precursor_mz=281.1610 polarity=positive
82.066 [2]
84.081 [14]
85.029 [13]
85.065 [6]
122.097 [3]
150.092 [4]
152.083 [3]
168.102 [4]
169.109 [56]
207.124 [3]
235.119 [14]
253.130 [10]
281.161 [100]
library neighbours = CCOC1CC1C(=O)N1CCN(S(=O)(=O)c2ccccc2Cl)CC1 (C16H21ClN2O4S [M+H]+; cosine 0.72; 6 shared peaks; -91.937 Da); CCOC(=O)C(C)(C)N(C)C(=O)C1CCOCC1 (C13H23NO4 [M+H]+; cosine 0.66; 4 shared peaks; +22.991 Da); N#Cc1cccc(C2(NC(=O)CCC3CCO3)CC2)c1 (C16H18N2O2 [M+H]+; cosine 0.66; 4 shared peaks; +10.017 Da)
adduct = [M+H]+
candidate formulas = C13H20N4O3 (+0.7 ppm), C12H24O7 (+5.4 ppm), C12H25ClN2O3 (-5.9 ppm); 12 CHNOPSFCl formulas within 10 ppm
formula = C13H20N4O3
fragments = 253.130 C11H17N4O3+, 235.119 C11H15N4O2+, 169.109 C7H13N4O+, 85.029 C4H5O2+, 84.081 C5H10N+
rdbe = 6
smiles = CCOC1CC1C(=O)N1CCC(n2cn[nH]c2=O)CC1
instrument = Bruker timsTOF Pro 2
collision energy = stepped 20/40/60 eV
ccs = 162.1
